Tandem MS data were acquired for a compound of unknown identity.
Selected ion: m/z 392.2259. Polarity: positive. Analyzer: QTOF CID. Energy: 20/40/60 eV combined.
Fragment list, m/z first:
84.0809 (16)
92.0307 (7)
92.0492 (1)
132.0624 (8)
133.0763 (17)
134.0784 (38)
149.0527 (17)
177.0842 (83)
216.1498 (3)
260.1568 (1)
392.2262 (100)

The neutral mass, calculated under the [M+H]+ assumption, is 392.2259 - 1.0073 = 391.2186 Da.
Mass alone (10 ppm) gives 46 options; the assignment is C20H27F2N5O, error +0.7 ppm, RDBE 9.
Diagnostic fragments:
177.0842 C7H11F2N2O+, loss of C13H17N3
149.0527 C5H7F2N2O+, loss of C15H21N3
134.0784 C6H10F2N+, loss of C14H18N4O
133.0763 C8H9N2+, loss of C12H19F2N3O
132.0624 C6H8F2N+, loss of C14H20N4O
92.0307 C3H4F2N+, loss of C17H24N4O
84.0809 C5H10N+, loss of C15H18F2N4O; tetrahydropyridinium (piperidine type)
Possible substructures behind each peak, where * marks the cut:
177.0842 *C(=O)NC1CCN(CC(F)F)C1
134.0784 *C1CCN(CC(F)F)C1
133.0763 *n1c(C)nc2ccccc21
132.0624 *C1CCN(CC(F)F)C1
Solution: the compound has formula C20H27F2N5O and SMILES Cc1nc2ccccc2n1C1CCN(C(=O)NC2CCN(CC(F)F)C2)CC1.
